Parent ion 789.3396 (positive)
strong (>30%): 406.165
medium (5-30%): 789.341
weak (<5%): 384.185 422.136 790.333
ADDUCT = [2M+Na]+
FORMULA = C20H22FN5O2
INSTRUMENT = Bruker timsTOF Pro 2
COLLISION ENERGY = 20 eV
CCS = 270.8
